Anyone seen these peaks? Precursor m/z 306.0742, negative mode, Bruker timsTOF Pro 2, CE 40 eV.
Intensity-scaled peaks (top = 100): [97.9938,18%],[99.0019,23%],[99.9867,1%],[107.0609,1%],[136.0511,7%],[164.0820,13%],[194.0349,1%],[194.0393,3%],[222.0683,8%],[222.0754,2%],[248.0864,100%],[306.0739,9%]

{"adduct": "[M-H]-", "neutral_mass": "307.0813", "formula": "C14H17N3OS2", "precursor_ion": "C14H16N3OS2-", "groups": "amide; tertiary amine; pyrrolidine; thiophene; thiazole", "smiles": "c1csc(NC(=O)C(C)N2CCCC2c2ccsc2)n1"}
